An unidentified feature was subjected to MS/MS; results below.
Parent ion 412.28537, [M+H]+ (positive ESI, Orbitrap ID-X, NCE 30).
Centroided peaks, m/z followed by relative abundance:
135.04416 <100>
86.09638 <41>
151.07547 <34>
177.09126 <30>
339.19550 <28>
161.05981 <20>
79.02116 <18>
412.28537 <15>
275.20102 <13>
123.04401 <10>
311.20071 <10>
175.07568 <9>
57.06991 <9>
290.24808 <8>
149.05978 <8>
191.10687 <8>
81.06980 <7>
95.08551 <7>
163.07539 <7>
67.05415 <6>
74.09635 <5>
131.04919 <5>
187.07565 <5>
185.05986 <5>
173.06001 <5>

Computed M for [M+H]+: 412.28537 - 1.0073 = 411.2781
Within 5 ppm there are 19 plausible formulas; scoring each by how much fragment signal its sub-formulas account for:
C19H37N7OS +0.2 ppm, 54%
C23H38FNO4 -1.0 ppm, 73%
C26H37NO3 +1.8 ppm, 95%
C21H38ClN5O +3.9 ppm, 63%
C20H38N5O2P +4.3 ppm, 92%
The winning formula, C26H37NO3, shows a +1.8 ppm deviation and RDBE 9.
Interpreting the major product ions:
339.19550 C22H27O3+, loss of C4H11N
311.20071 C21H27O2+, loss of C5H11NO
177.09126 C11H13O2+, loss of C15H25NO
175.07568 C11H11O2+, loss of C15H27NO
161.05981 C10H9O2+, loss of C16H29NO
135.04416 C8H7O2+, loss of C18H31NO
123.04401 C7H7O2+, loss of C19H31NO
86.09638 C5H12N+, loss of C21H26O3
57.06991 C4H9+, loss of C22H29NO3; butyl cation
Substructures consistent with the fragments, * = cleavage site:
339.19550 *C(=O)C=CC=CCCCCCCCCC=Cc1ccc2c(c1)OCO2
311.20071 *C=CC=CCCCCCCCCC=Cc1ccc2c(c1)OCO2
177.09126 *CCC=Cc1ccc2c(c1)OCO2
175.07568 *CCC=Cc1ccc2c(c1)OCO2
Hit: Brachystamide b, C26H37NO3, CC(C)CNC(=O)C=CC=CCCCCCCCCC=Cc1ccc2c(c1)OCO2
